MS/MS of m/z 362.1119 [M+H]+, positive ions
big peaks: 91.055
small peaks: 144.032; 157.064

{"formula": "C18H14F3N3O2", "precursor_ion": "C18H15F3N3O2+", "smiles": "o1nc(-c2ccc(C(=O)N(C)Cc3ccccc3)cc2)nc1C(F)(F)F", "instrument": "Bruker timsTOF Pro 2", "collision_energy": "60 eV", "ccs": "185.4"}
